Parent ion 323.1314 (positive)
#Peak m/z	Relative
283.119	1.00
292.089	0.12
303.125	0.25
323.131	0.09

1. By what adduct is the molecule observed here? [M+H]+
2. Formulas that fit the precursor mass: C15H16F2N4O2 (0.0 ppm), C7H18ClF3N8O (-0.9 ppm), C12H20ClF5N2 (+1.9 ppm), C10H17ClF2N8 (+2.6 ppm); 27 CHNOPSFCl formulas within 5 ppm
3. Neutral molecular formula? C15H16F2N4O2
4. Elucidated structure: CNC(=O)c1ccc(C)c(NC(=O)c2cn(C)nc2C(F)F)c1
5. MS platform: Orbitrap ID-X
6. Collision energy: NCE 15%
